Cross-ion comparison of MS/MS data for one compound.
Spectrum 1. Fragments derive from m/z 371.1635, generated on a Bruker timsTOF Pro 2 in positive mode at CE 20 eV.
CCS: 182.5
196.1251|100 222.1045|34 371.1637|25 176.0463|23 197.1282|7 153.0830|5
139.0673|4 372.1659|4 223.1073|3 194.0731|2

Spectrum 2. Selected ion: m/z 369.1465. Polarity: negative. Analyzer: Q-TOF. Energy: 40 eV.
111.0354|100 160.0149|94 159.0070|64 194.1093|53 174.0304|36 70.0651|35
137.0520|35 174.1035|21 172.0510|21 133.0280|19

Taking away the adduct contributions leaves 370.1562 from 371.1635 as [M+H]+, 370.1538 from 369.1465 as [M-H]-.
{"formula": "C18H19FN6O2", "fragments": "from the [M+H]+ precursor, 222.1045 C11H13FN3O+, 196.1251 C10H15FN3+, 176.0463 C8H6N3O2+, 153.0830 C8H10FN2+, 139.0673 C7H8FN2+", "smiles": "COc1ncc(NC(=O)N2CCCN(c3ncccc3F)CC2)cc1C#N"}
